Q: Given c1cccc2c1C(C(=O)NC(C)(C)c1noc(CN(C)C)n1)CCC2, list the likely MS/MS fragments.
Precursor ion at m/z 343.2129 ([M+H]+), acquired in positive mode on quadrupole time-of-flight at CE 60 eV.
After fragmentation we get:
    91.055 68 C7H7+
    116.064 11 C9H8+
    129.070 15 C10H9+
    131.086 100 C10H11+
Ion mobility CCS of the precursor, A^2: 175.9
